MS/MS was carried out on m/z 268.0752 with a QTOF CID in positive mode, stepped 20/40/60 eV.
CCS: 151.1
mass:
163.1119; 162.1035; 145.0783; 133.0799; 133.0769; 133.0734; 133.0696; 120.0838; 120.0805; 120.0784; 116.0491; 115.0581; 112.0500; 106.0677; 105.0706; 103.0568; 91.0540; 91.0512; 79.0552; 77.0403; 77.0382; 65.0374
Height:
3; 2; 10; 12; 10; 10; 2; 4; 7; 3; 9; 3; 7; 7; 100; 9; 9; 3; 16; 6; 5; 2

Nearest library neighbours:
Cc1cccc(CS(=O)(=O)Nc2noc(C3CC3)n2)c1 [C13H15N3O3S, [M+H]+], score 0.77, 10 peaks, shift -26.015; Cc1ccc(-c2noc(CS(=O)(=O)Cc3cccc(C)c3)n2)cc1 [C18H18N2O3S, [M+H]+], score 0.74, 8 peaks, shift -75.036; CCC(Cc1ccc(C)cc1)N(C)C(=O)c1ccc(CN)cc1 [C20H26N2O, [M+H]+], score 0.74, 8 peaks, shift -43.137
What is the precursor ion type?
[M+H]+
Which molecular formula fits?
C11H13N3O3S
Assign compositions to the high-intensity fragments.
105.0706 C8H9+; 91.0540 C7H7+; 79.0552 C6H7+; 77.0382 C6H5+
Any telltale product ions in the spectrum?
91.0540 = benzyl/tropylium, 77.0382 = phenyl
Total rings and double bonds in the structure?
7
What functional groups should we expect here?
sulfonamide; benzene ring
SMILES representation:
Cc1cccc(CS(=O)(=O)Nc2noc(C)n2)c1
